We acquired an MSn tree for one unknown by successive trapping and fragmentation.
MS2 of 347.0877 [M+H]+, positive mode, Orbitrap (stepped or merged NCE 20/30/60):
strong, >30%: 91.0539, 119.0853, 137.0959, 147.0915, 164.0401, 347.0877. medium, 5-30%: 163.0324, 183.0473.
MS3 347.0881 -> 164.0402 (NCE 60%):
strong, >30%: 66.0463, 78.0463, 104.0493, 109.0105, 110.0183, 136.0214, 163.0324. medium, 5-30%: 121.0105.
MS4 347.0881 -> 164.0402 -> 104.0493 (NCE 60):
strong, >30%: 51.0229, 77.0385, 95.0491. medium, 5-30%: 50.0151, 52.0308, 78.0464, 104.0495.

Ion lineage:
C17H19N2O2S2+ -(C9H11O2S)-> C8H8N2S+
1. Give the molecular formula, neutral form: C17H18N2O2S2
2. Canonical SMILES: Cc1cc(C)c(S(=O)(=O)Nc2nc3c(C)cccc3s2)c(C)c1
